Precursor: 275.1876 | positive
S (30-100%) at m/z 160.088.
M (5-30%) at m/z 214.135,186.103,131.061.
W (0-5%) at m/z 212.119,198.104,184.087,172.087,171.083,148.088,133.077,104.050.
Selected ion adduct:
[M+H]+
Formulas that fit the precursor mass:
C14H27ClN2O (-3.2 ppm), C15H22N4O (+3.5 ppm), C14H26O5 (+8.4 ppm), C8H19FN10 (+9.1 ppm); 9 CHNOPSFCl formulas within 10 ppm
Which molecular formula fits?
C15H22N4O
Annotated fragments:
186.103 C11H12N3+; 160.088 C9H10N3+; 131.061 C8H7N2+
Write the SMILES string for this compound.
c1(N2CCC(NCCO)CC2)cc(C)nc(C)c1C#N
Instrument:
Bruker timsTOF Pro 2
Which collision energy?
40 eV
CCS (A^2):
167.5
